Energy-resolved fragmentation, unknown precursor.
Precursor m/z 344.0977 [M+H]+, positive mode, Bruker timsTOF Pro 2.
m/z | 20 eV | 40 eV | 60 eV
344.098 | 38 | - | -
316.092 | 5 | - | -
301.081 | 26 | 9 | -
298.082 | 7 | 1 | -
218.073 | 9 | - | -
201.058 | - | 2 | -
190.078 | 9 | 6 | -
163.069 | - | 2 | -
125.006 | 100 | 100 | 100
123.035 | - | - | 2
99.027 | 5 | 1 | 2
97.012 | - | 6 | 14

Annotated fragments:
125.006 C6H5OS+
Determine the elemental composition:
C16H14FN5OS
Propose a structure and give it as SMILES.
Cc1ccc(C(=O)Nc2cc(-n3nnnc3C3CC3)ccc2F)s1
